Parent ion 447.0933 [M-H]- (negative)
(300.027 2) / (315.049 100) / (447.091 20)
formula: C21H20O11
class: Phenylpropanoids and polyketides > Flavonoids > Flavonoid glycosides
np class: Shikimates and Phenylpropanoids / Flavonoids / Flavonols
smiles: COc1c(-c2ccc(O)c(OC3OCC(O)C(O)C3O)c2)oc2cc(O)cc(O)c2c1=O
name: Quercetin 3-methyl ether 3'-xyloside
instrument: Orbitrap ID-X
collision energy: 20% (normalized)
